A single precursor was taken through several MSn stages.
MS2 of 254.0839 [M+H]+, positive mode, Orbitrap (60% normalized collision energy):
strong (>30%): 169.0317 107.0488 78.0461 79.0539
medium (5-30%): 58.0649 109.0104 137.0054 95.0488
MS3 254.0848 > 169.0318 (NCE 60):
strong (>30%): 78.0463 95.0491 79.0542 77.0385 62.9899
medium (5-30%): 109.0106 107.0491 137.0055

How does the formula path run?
C12H16NO3S+ -(C4H7NO)-> C8H9O2S+
Give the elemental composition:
C12H15NO3S
SMILES:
CS(=O)(=O)c1ccccc1CC(=O)NC1CC1
